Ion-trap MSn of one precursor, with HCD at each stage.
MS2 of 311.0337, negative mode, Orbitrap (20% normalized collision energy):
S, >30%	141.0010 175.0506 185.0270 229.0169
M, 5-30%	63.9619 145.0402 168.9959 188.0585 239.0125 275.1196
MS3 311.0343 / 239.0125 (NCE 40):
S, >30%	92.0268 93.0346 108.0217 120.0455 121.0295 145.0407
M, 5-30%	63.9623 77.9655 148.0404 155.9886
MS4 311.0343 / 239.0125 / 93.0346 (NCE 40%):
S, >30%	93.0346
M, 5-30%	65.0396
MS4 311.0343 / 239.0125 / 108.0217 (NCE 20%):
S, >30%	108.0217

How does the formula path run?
C12H11N2O6S-, minus C3H4O2 gives C9H7N2O4S-, minus C3H2N2O3S gives C6H5O-
C12H11N2O6S-, minus C3H4O2 gives C9H7N2O4S-, minus C3H3N2O2S gives C6H4O2-
Give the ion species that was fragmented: [M-H]-. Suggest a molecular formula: C12H12N2O6S. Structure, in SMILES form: CCOc1ccc(S(=O)(=O)Nc2cnoc2)cc1C(=O)O.
